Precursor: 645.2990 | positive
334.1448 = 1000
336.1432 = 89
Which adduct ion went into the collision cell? [2M+Na]+
Exact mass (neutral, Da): 311.1555
Elemental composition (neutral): C16H25NO3S
Give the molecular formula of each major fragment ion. 334.1448 C16H25NNaO3S+
Instrument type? Bruker timsTOF Pro 2
Energy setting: stepped 20/40/60 eV
CCS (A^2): 262.9
